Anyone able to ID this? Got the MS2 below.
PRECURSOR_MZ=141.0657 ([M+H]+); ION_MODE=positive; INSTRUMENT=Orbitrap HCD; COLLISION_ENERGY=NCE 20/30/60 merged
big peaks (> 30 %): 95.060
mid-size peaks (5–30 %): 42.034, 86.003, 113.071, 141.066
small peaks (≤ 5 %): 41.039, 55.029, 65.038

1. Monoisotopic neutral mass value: 140.0586
2. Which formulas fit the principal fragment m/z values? 113.071 C5H9N2O+, 95.060 C5H7N2+
3. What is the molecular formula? C6H8N2O2
4. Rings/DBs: 4
5. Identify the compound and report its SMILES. Cc1cc(CC(=O)O)n[nH]1
